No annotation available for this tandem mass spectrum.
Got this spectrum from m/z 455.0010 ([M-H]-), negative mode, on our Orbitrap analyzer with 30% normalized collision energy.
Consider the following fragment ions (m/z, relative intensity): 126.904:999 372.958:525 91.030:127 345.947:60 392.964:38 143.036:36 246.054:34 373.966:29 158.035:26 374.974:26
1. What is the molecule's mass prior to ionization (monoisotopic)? 456.0095
2. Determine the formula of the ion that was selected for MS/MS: C16H13FIN4O3-
3. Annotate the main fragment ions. 392.964 C14H7FIN4O-; 372.958 C14H6IN4O-; 143.036 C7H3N4-; 126.904 I-
4. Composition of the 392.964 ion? C14H7FIN4O-
5. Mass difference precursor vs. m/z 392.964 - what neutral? C2H6O2
6. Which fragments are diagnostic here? 126.904 = iodide
7. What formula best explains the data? C16H14FIN4O3
8. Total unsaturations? 11
9. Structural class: Imidazopyridines
10. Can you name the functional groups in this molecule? amide, alcohol, aniline nitrogen, benzene ring, pyridine, imidazole, aryl fluoride
11. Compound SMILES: O=C(NOCCO)c1ccc2cncn2c1Nc1ccc(I)cc1F
